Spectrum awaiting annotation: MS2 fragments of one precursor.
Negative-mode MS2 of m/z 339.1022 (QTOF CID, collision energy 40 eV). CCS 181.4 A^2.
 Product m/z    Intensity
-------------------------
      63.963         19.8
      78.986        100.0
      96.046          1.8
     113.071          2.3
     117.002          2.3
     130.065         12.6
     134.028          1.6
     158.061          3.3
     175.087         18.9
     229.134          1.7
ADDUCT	[M+HCOO]-
NEUTRAL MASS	294.1038
PRECURSOR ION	C15H19N2O5S-
FRAGMENTS	175.087 C10H11N2O-; 158.061 C10H8NO-; 130.065 C9H8N-; 78.986 CH3O2S-; 63.963 O2S-
FORMULA	C14H18N2O3S
GROUPS	urea, benzene ring
SMILES	O=C(NC1CCS(=O)(=O)C1)NC1CCc2ccccc21
